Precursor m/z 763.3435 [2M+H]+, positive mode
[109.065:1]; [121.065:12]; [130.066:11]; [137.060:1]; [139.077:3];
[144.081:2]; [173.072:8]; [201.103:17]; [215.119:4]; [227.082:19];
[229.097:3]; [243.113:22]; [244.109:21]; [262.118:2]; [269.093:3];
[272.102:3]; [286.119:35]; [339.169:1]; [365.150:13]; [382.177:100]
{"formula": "C21H23N3O4", "smiles": "CCc1ccc(C2COCCN2C(=O)Cn2cc(C(N)=O)c3ccccc32)o1", "instrument": "Bruker timsTOF Pro 2", "collision_energy": "20/40/60 eV combined", "ccs": "269.8"}
